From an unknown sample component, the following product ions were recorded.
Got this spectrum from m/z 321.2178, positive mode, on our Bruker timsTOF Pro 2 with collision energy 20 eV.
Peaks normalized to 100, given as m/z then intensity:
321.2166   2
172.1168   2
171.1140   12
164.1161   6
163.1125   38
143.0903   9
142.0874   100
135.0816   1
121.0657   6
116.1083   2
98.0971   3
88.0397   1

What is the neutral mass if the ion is [M+H]+? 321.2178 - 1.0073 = 320.2105 Da.
Candidates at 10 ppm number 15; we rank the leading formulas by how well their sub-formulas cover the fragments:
C18H28N2O3 +1.7 ppm, 94%
C15H32N2O3S -8.9 ppm, 75%
C11H28N8OS -0.5 ppm, 72%
C15H29FN2O4 -1.9 ppm, 69%
C12H29N6O2P +4.9 ppm, 69%
Taking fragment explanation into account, C18H28N2O3 ranks highest (+1.7 ppm; RDBE 6).
Breaking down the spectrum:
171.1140 C8H15N2O2+, loss of C10H14O
163.1125 C11H15O+, loss of C7H14N2O2
142.0874 C7H12NO2+, loss of C11H17NO
121.0657 C8H9O+, loss of C10H20N2O2
Final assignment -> 3-(hydroxymethyl)-N-[(2-methyl-4-propoxyphenyl)methyl]piperidine-1-carboxamide, C18H28N2O3, CCCOc1ccc(CNC(=O)N2CCCC(CO)C2)c(C)c1
